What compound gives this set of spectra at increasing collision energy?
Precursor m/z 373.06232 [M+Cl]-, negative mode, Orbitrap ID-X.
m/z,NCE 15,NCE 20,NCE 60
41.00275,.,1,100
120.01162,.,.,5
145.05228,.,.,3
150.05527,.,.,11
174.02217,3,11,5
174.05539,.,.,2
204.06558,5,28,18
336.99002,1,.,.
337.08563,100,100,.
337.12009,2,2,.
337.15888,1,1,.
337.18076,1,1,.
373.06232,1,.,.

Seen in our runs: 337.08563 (C15H17N2O5S-) tops the low-energy scan, 41.00275 (C2HO-) tops the high-energy scan.
{"formula": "C15H18N2O5S", "smiles": "COC(=O)c1ccc(NC(=O)C2CN(S(=O)(=O)C3CC3)C2)cc1"}
